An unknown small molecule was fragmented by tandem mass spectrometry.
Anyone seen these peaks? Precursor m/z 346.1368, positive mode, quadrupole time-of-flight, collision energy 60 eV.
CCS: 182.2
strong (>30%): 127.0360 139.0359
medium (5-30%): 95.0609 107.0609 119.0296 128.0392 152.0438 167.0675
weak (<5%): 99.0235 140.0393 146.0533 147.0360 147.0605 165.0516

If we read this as [M+H]+, the neutral should be 346.1368 - 1.0073 = 345.1295 Da.
Of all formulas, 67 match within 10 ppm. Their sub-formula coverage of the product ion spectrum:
C11H17F2N9S -0.1 ppm, 100%
C15H18F3N3O3 -1.5 ppm, 100%
C18H17F2N3O2 +1.9 ppm, 100%
The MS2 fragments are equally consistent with C18H17F2N3O2 and with C11H17F2N9S; C18H17F2N3O2 is the formula (+1.9 ppm, RDBE 11).
Here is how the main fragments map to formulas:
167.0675 C10H9F2+, loss of C8H9N3O2
139.0359 C8H5F2+, loss of C10H13N3O2
127.0360 C7H5F2+, loss of C11H13N3O2
119.0296 C8H4F+, loss of C10H14FN3O2
95.0609 C5H7N2+, loss of C13H11F2NO2
The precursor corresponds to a C18H17F2N3O2 species with structure O=C(CNC(=O)C1(c2ccc(F)cc2F)CCC1)Nc1cccnc1.
